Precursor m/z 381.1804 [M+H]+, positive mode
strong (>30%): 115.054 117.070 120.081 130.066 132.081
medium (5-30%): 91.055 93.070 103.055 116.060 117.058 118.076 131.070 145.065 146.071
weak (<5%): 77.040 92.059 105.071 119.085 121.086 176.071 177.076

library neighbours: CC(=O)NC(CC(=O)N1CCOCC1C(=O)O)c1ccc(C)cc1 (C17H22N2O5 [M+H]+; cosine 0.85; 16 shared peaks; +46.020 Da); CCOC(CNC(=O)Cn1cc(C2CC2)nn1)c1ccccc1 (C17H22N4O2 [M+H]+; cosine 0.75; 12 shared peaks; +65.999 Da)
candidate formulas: C22H24N2O4 (-1.3 ppm), C15H21FN8O3 (+2.8 ppm), C10H21F5N8O2 (+6.2 ppm), C17H27ClF6 (+6.8 ppm), C23H22F2N2O (+8.2 ppm); 82 CHNOPSFCl formulas within 10 ppm
formula: C22H24N2O4
fragments: 145.065 C10H9O+, 132.081 C9H10N+, 130.066 C9H8N+, 120.081 C8H10N+, 117.070 C9H9+, 115.054 C9H7+, 93.070 C7H9+, 91.055 C7H7+
smiles: CC(=O)NC(CC(=O)N1Cc2ccccc2CC1C(=O)O)c1ccc(C)cc1
instrument: Bruker timsTOF Pro 2
collision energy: 60 eV
ccs: 194.2
